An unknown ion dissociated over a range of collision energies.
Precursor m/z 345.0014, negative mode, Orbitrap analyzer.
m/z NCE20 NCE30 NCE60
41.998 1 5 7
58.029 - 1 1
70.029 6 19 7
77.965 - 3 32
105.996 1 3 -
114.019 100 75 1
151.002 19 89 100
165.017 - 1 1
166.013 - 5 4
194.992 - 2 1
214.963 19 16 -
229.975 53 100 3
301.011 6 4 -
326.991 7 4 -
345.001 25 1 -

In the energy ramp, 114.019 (C4H4NO3-) starts as the base peak and 151.002 (C8H4FS-) ends as it.
adduct: [M-H]-
fragments: 151.002 C8H4FS-; 114.019 C4H4NO3-; 77.965 NO2S-; 70.029 C3H4NO-
formula: C12H11FN2O5S2
smiles: NC(=O)CC(NS(=O)(=O)c1cc2cc(F)ccc2s1)C(=O)O
